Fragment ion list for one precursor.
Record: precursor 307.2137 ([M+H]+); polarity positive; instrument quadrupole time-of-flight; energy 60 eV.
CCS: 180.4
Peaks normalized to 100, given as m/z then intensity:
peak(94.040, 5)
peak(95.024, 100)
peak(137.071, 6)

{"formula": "C16H26N4O2", "smiles": "CC(C)n1ccc(C(=O)N2CCN(C3CCOCC3)CC2)n1"}
